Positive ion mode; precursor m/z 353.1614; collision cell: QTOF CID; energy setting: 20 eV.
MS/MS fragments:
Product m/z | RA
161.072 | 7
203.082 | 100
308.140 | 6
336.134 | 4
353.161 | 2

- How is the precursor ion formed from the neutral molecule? [M+H]+
- Exact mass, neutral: 352.1535
- What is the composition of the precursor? C19H21N4O3+
- Major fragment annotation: 308.140 C18H18N3O2+, 203.082 C11H11N2O2+, 161.072 C9H9N2O+
- formula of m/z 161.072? C9H9N2O+
- Precursor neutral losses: CH3NO (formamide (or NH3 + CO)) to 308.140
- Which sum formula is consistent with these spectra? C19H20N4O3
- What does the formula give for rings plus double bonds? 12
- Detected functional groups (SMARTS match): amide, benzene ring, imidazole
- In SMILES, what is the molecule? Cn1c(=O)n(CCC(=O)NC(C(N)=O)c2ccccc2)c2ccccc21
